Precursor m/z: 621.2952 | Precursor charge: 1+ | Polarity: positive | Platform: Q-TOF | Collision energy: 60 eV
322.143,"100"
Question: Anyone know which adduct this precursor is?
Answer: [2M+Na]+
Question: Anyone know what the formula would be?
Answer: C18H21NO3
Question: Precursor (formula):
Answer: C36H42N2NaO6+
